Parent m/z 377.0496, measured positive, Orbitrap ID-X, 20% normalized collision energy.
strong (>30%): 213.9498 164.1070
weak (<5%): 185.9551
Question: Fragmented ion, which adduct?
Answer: [M+H]+
Question: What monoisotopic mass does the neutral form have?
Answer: 376.0423
Question: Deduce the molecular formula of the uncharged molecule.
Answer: C17H17BrN2O3
Question: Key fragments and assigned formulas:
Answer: 213.9498 C7H5BrNO2+, 164.1070 C10H14NO+
Question: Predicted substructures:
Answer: amide; benzene ring; pyridine; aryl bromide
Question: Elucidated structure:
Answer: CC1CN(C(=O)Cn2cc(Br)ccc2=O)Cc2ccccc2O1
